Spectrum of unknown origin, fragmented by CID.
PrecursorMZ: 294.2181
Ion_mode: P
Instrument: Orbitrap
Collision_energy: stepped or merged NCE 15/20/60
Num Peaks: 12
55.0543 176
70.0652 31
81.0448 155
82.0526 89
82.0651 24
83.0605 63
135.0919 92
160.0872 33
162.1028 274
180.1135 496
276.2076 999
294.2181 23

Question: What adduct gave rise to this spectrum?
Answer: [M+H]+
Question: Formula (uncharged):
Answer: C16H27N3O2
Question: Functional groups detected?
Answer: carboxylic acid, primary amine, imidazole
Question: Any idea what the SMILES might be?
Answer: CC1CCC(n2cnc(CC(CCCN)C(=O)O)c2)CC1
